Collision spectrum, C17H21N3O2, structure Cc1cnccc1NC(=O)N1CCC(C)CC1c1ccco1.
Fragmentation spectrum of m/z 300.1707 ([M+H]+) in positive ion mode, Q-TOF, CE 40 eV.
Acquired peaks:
HIGH [>30%]: 135.0556 [C7H7N2O+]. MID [5-30%]: 81.0338 [C5H5O+],109.0765 [C6H9N2+]. LOW [<5%]: 91.0545 [C7H7+],93.0704 [C7H9+],96.0811 [C6H10N+],110.0603 [C6H8NO+],121.0653 [C8H9O+],122.0600 [C7H8NO+],131.0863 [C10H11+],147.0808 [C10H11O+],149.0601 [C9H9O2+],149.0968 [C10H13O+],164.1075 [C10H14NO+],192.1027 [C11H14NO2+].
Ion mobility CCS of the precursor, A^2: 172.2
